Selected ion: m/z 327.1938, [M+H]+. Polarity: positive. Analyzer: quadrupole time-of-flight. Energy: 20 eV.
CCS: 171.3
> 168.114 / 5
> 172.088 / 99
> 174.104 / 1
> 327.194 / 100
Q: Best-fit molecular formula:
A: C17H22N6O
Q: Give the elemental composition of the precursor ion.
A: C17H23N6O+
Q: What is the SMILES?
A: CN1C(=O)NC2CN(Cc3cn(C)nc3-c3cccnc3)CCC21
